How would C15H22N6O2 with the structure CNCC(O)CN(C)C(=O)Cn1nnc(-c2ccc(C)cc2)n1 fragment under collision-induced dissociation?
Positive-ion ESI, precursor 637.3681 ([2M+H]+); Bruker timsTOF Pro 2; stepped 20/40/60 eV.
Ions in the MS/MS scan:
70.0637	30	C4H8N+
81.0687	60
113.0671	37
113.0734	104
128.1174	232
129.1031	23	C6H13N2O+
142.1085	48	C5H12N5+
143.1176	38	C7H15N2O+
156.1152	84
291.1921	23	C14H23N6O+
319.1881	999	C15H23N6O2+
